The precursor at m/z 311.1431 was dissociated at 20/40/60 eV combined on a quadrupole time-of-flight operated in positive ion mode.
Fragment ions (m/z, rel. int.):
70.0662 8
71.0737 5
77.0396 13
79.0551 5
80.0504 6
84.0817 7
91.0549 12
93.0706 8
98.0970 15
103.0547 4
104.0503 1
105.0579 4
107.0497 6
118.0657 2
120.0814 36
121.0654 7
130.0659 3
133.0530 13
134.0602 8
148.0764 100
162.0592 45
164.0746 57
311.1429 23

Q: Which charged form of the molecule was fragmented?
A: [M+H]+
Q: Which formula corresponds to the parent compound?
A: C15H22N2O3S
Q: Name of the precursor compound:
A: 7-methyl-4-[2-(pyrrolidin-1-yl)ethanesulfonyl]-3,4-dihydro-2H-1,4-benzoxazine
Q: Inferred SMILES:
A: Cc1ccc2c(c1)OCCN2S(=O)(=O)CCN1CCCC1
